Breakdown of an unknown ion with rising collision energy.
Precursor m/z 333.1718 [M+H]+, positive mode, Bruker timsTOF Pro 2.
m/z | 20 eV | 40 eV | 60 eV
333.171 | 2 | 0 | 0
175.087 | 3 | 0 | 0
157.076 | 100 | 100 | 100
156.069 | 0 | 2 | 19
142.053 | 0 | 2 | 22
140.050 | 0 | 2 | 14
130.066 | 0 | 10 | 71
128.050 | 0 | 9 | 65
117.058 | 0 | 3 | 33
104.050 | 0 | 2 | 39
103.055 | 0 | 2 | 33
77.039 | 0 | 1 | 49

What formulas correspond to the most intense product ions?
157.076 C10H9N2+, 156.069 C10H8N2+, 142.053 C9H6N2+, 140.050 C10H6N+, 130.066 C9H8N+, 128.050 C9H6N+, 117.058 C8H7N+, 104.050 C7H6N+
Which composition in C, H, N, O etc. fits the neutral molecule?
C20H20N4O
Enter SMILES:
NC(=O)C1Cc2ccccc2CN1Cc1cnn(-c2ccccc2)c1
